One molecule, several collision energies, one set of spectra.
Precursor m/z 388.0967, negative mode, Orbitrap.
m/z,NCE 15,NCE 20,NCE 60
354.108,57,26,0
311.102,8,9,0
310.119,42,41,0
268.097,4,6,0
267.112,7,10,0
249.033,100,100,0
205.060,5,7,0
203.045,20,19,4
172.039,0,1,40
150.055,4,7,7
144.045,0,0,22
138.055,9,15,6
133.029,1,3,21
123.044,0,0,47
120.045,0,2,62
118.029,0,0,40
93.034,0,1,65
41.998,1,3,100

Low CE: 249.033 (C11H9N2O3S-) most intense. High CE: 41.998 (CNO-) most intense.
What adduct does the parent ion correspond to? [M-H]-
What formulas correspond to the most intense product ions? 354.108 C18H16N3O5-; 310.119 C17H16N3O3-; 249.033 C11H9N2O3S-; 203.045 C10H7N2O3-; 138.055 C7H8NO2-; 133.029 C8H5O2-; 123.044 C7H7O2-; 120.045 C7H6NO-
MolecularFormula: C18H19N3O5S
Class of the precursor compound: Organoheterocyclic compounds > Lactams > Beta lactams
What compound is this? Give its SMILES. CC=CC1=C(C(=O)O)N2C(=O)C(NC(=O)C(N)c3ccc(O)cc3)C2SC1
Name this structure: Cefprozil
